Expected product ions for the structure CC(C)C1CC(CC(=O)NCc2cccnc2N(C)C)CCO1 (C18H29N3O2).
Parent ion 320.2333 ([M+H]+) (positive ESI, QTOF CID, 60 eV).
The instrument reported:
[
> [78.034:2] (C5H4N+)
> [79.042:2] (C5H5N+)
> [80.050:3] (C5H6N+)
> [91.055:3] (C7H7+)
> [92.050:100] (C6H6N+)
> [94.066:7] (C6H8N+)
> [106.065:2] (C7H8N+)
> [108.069:9] (C6H8N2+)
> [108.081:4] (C7H10N+)
> [117.058:2] (C8H7N+)
> [118.065:3] (C8H8N+)
> [119.061:5] (C7H7N2+)
> [120.069:3] (C7H8N2+)
> [121.076:5] (C7H9N2+)
> [123.093:22] (C7H11N2+)
> [135.092:43] (C8H11N2+)
]
Ion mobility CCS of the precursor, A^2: 181.1
